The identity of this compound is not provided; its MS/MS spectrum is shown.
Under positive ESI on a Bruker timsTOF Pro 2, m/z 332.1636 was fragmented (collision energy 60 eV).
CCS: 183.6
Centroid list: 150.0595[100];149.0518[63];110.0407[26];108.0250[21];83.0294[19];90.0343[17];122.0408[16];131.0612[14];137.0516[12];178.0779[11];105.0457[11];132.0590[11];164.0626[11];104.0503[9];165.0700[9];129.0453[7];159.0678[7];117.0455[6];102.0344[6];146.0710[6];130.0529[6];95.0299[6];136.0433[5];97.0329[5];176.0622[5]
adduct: [M+H]+
neutral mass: 331.1557
precursor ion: C15H19FN7O+
fragments: 178.0779 C9H9FN3+; 164.0626 C8H7FN3+; 122.0408 C7H5FN+; 110.0407 C6H5FN+; 108.0250 C6H3FN+; 102.0344 C7H4N+; 95.0299 C6H4F+; 90.0343 C6H4N+
formula: C15H18FN7O
rdbe: 10
groups: aniline nitrogen, benzene ring, aryl fluoride
smiles: Cc1nnnn1-c1cc(NCc2noc(CC(C)C)n2)ccc1F
